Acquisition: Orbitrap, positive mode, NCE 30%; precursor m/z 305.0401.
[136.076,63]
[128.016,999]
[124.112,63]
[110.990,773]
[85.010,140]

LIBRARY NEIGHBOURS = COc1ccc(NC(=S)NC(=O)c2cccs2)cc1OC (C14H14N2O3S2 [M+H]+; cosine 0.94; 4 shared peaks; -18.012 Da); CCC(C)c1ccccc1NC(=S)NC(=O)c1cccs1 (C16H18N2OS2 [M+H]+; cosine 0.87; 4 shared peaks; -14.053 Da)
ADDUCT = [M+H]+
FORMULA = C14H12N2O2S2
SMILES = N(C(=S)NC(=O)c1cccs1)c1cccc(C(C)=O)c1
